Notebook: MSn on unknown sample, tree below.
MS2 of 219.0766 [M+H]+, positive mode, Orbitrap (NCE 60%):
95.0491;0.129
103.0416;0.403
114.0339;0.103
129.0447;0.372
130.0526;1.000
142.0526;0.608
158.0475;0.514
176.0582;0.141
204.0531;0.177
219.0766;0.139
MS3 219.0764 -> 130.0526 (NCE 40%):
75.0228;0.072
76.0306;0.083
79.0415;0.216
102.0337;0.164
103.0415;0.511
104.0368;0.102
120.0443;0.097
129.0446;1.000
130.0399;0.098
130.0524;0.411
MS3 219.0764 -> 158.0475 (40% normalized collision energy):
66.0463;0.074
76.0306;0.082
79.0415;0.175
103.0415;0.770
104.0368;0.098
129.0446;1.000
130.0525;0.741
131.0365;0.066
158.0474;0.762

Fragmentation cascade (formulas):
C11H11N2O3+ -(C3H5O3)-> C8H6N2+
C11H11N2O3+ -(C2H5O2)-> C9H6N2O+
- So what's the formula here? C11H10N2O3
- Suggested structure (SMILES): COc1cccc(-n2ccc(C(=O)O)n2)c1
